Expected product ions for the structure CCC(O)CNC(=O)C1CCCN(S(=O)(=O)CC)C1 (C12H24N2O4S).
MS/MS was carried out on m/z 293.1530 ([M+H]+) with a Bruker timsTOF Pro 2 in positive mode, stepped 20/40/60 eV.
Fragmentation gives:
84.0820 , 46 = C5H10N+
112.1125 , 5 = C7H14N+
122.0278 , 17 = C3H8NO2S+
176.0749 , 100 = C7H14NO2S+
204.0696 , 51 = C8H14NO3S+
221.0964 , 10 = C8H17N2O3S+
275.1433 , 100 = C12H23N2O3S+
293.1537 , 24 = C12H25N2O4S+
CCS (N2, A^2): 161.8
